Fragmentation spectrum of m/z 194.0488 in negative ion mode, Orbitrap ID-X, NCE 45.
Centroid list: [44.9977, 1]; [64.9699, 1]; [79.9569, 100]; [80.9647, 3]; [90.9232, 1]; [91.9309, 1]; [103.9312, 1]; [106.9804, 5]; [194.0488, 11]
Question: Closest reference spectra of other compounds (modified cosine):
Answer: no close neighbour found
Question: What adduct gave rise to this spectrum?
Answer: [M-H]-
Question: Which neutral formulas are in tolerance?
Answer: C9H10ClN3 (-1.3 ppm), C7H6FN5O (+2.2 ppm), C6H13NO4S (-2.3 ppm), C7H14FNS2 (+4.6 ppm)
Question: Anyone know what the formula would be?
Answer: C6H13NO4S
Question: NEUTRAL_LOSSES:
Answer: C4H9NO (morpholine) to 106.9804
Question: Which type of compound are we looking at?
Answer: Morpholines
Question: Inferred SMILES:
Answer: C1COCCN1CCS(=O)(=O)O
Question: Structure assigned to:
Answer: MES
